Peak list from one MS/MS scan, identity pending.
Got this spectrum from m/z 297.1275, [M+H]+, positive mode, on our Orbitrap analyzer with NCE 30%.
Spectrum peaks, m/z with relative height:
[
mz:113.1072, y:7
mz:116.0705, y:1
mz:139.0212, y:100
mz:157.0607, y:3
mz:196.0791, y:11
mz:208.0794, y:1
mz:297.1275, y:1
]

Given [M+H]+, one obtains M = 297.1275 - 1.0073 = 296.1202 Da.
Filtering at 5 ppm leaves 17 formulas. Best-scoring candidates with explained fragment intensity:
C11H21FN2O4S -1.3 ppm, 9%
C14H20N2O3S +2.6 ppm, 100%
C12H22F2N2S2 +3.3 ppm, 8%
C14H20N2O3S (+2.6 ppm, RDBE 6) gives the best fit to the product ions.
Product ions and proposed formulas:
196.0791 C10H14NOS+, loss of C4H7NO2
139.0212 C7H7OS+, loss of C7H14N2O2
113.1072 C6H13N2+, loss of C8H8O3S
With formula C14H20N2O3S, the structure that explains the spectrum is O=C(c1ccc(CC)s1)N1CCCN(CC(=O)O)CC1.
